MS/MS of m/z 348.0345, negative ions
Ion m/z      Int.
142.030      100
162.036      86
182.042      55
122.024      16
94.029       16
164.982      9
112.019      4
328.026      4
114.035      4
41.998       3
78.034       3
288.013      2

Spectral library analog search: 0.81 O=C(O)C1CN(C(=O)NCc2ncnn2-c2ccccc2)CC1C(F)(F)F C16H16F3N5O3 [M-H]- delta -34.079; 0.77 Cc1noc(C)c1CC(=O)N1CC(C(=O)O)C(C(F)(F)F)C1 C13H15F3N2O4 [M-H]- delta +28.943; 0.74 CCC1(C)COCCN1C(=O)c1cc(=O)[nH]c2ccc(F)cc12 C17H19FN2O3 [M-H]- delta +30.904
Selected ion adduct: [M-H]-
Q: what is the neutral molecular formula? C14H14F3NO2S2
Interpreted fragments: 41.998 CNO-
Key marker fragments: 41.998 = cyanate
Structure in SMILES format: O=C(CCC(F)(F)F)NCC(O)c1ccc(-c2ccsc2)s1
Instrument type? Orbitrap ID-X
Which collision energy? NCE 20%
